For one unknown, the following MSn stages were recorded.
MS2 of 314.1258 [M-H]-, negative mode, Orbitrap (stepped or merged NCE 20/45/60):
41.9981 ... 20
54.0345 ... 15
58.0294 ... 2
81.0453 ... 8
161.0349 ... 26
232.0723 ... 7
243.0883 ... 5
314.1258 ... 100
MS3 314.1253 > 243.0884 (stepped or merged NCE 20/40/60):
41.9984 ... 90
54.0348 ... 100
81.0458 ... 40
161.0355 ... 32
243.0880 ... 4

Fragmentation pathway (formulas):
C15H16N5O3- -(C3H5NO)-> C12H11N4O2-
Question: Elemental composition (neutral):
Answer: C15H17N5O3
Question: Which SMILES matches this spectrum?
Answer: n1ccc(C(=O)Nc2ccc(C(=O)NCCC(N)=O)cc2)n1C
